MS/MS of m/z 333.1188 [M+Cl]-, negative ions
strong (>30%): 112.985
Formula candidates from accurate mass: C15H20F2N2O2 (+0.4 ppm), C9H22N4O7 (+1.8 ppm), C10H21ClF2N6 (+3.3 ppm), C12H27ClN2O2S (+4.1 ppm); 14 CHNOPSFCl formulas within 5 ppm. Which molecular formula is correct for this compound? C15H20F2N2O2. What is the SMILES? CC1(C)OCCC1NC(=O)NCc1ccc(C(F)F)cc1. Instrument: Orbitrap ID-X. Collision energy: NCE 20%.
